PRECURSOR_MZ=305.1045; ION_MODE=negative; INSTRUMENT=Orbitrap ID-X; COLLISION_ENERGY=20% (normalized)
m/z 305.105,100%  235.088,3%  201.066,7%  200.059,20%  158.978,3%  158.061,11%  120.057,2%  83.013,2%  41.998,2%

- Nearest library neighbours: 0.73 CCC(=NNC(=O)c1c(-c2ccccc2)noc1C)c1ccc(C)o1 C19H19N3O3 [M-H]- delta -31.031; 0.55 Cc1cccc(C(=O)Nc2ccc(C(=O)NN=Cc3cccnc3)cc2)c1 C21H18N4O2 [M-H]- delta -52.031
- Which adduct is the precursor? [M-H]-
- Possible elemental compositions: C17H14N4O2 (+0.3 ppm), C10H19F4N2O2P (-0.8 ppm), C10H20F2O8 (-2.8 ppm); 23 CHNOPSFCl formulas within 5 ppm
- Deduce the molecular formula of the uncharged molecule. C17H14N4O2
- Formula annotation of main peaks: 201.066 C11H9N2O2-; 200.059 C11H8N2O2-; 158.061 C10H8NO-
- Assigned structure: c1(-c2noc(C)c2C(=O)NN=Cc2ccncc2)ccccc1
